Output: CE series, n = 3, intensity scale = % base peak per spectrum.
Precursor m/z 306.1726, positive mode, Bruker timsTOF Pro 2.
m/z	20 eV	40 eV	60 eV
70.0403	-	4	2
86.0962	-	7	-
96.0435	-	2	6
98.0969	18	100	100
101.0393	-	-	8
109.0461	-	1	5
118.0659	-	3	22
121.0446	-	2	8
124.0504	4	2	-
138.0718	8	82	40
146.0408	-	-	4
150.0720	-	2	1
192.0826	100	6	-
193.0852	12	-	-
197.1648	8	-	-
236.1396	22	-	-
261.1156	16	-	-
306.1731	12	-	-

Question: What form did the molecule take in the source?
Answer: [M+H]+
Question: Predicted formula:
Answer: C15H20FN5O
Question: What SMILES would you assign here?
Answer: N(C)(C)C(CNC(=O)CCn1cncn1)c1cccc(F)c1
